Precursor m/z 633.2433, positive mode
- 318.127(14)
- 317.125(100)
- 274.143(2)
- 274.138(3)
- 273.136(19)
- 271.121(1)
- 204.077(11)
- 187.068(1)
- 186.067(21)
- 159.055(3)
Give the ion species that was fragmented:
[2M+H]+
Computed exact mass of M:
316.1172
Elemental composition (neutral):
C15H16N4O4
Give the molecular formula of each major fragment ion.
317.125 C15H17N4O4+; 273.136 C14H17N4O2+; 186.067 C10H8N3O+
Translate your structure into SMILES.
Cc1cc(-n2cncn2)ccc1C(=O)N1CCOCC1C(=O)O
MS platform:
Bruker timsTOF Pro 2
Which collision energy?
60 eV
Collision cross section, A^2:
237.1
